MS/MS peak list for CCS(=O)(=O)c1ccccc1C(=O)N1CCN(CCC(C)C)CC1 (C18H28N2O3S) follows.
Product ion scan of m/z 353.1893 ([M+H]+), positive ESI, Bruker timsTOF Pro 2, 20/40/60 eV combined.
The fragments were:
76.031|2%
97.011|6%
104.027|11%
113.007|4%
121.029|3%
141.001|3%
151.993|3%
168.997|100%
170.993|5%
197.027|25%
353.191|79%
CCS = 180.3
